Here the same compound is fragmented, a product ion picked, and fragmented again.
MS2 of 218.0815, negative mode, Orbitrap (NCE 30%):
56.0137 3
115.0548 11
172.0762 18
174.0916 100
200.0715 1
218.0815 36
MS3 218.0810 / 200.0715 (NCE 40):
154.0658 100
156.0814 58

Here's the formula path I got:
C12H12NO3-, minus H2O gives C12H10NO2-
{"adduct": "[M-H]-", "formula": "C12H13NO3", "smiles": "O=C(O)CNC(=O)c1ccc2c(c1)CCC2"}
